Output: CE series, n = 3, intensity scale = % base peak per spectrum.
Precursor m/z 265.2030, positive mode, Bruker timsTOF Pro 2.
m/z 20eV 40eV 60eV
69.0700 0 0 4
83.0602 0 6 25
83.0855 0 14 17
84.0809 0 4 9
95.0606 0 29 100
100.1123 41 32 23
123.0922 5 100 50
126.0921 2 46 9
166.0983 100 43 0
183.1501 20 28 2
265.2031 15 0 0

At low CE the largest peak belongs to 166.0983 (C8H12N3O+); by high CE, 95.0606 (C5H7N2+) is largest.
Ion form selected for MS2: [M+H]+. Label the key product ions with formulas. 183.1501 C10H19N2O+, 166.0983 C8H12N3O+, 126.0921 C7H12NO+, 123.0922 C7H11N2+, 100.1123 C6H14N+, 95.0606 C5H7N2+, 83.0855 C6H11+, 83.0602 C4H7N2+. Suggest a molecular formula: C14H24N4O. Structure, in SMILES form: Cc1cnn(CCCNC(=O)N2CCC(C)(C)C2)c1.
